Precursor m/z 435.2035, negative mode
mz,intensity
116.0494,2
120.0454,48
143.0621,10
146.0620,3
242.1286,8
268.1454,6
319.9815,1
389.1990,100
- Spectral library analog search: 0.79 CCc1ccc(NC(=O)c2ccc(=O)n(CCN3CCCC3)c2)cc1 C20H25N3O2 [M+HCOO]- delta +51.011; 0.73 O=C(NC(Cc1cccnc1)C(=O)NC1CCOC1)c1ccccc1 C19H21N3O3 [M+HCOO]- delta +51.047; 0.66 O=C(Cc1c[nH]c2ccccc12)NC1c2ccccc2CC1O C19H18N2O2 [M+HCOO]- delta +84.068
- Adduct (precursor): [M+HCOO]-
- what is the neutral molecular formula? C23H26N4O2
- Which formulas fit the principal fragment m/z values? 389.1990 C23H25N4O2-, 268.1454 C16H18N3O-, 242.1286 C14H16N3O-, 143.0621 C9H7N2-, 120.0454 C7H6NO-
- Name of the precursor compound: N-(4-{4-[(4-cyanophenyl)methyl]piperazin-1-yl}-4-oxobutan-2-yl)benzamide
- Write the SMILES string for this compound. CC(CC(=O)N1CCN(Cc2ccc(C#N)cc2)CC1)NC(=O)c1ccccc1
- MS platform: Bruker timsTOF Pro 2
- Which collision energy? stepped 20/40/60 eV
- CCS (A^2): 204.6
